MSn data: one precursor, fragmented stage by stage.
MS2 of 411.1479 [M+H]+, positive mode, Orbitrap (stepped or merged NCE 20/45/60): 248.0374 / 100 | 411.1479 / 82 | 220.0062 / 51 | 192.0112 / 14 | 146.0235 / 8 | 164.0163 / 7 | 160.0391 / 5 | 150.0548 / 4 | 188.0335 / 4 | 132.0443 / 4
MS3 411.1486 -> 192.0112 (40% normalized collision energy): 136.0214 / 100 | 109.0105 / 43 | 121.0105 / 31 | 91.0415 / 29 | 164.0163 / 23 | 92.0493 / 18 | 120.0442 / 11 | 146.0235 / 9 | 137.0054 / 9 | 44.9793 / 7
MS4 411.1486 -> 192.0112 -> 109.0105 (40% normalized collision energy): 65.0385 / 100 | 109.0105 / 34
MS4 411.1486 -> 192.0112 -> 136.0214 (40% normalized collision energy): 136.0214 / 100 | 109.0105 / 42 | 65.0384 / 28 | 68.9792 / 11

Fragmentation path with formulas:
C21H23N4O3S+ -(C12H17N3O)-> C9H6NO2S+ -(C2O2)-> C7H6NS+
Formula	C21H22N4O3S
Name	N-{3-[4-(PYRIDIN-2-YL)PIPERAZINE-1-CARBONYL]PHENYL}-5,6-DIHYDRO-1,4-OXATHIINE-2-CARBOXAMIDE
Smiles	C1(C(=O)Nc2cccc(C(=O)N3CCN(c4ccccn4)CC3)c2)=CSCCO1
